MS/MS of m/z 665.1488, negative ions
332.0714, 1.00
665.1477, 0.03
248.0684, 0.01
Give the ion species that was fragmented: [2M-H]-
Molecular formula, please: C15H15N3O4S
Sum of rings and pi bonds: 10
Annotated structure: CCOC(=O)C1=C(C)Nc2[nH]c(=O)[nH]c(=O)c2C1c1cccs1
Instrument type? Bruker timsTOF Pro 2
Collision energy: 20 eV
CCS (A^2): 259.0
